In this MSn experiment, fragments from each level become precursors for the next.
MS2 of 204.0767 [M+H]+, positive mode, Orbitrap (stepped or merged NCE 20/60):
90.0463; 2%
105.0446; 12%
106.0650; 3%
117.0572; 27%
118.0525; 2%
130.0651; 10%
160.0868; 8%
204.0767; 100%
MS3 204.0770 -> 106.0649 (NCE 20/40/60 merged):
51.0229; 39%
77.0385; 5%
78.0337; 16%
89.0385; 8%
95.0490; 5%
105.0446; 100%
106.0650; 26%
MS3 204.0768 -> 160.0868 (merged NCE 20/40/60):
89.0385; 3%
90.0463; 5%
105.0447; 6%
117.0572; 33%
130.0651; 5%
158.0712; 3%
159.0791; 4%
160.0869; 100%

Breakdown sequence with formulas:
C10H10N3O2+ -(CO2)-> C9H10N3+
- Anyone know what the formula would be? C10H9N3O2
- Proposed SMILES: Cn1nc(-c2ccncc2)cc1C(=O)O
- Give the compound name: 1-methyl-3-(pyridin-4-yl)-1H-pyrazole-5-carboxylic acid
